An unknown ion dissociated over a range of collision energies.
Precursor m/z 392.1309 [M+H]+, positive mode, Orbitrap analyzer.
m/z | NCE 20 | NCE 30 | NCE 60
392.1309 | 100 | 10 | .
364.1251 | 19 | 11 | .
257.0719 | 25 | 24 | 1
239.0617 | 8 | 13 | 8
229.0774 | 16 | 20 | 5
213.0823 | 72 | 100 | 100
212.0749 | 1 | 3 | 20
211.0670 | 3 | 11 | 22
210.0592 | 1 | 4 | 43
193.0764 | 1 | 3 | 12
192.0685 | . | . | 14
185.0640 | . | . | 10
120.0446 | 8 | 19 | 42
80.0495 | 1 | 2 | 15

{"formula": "C21H15F2N5O", "smiles": "Cc1c(F)cccc1NC(=O)c1nnn(-c2ccccc2F)c1-c1ccncc1"}
